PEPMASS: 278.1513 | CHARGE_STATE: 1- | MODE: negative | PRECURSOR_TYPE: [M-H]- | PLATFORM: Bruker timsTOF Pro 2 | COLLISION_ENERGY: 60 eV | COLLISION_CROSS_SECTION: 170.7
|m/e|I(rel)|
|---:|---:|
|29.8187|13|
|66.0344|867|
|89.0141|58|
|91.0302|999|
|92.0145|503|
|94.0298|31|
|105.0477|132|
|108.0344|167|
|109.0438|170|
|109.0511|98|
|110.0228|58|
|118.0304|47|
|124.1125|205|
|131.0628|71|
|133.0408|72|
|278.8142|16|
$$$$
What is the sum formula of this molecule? C14H21N3O3. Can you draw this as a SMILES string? NC(=O)c1ccc(C(=O)N2CCOC(C(C)(C)C)C2)[nH]1.
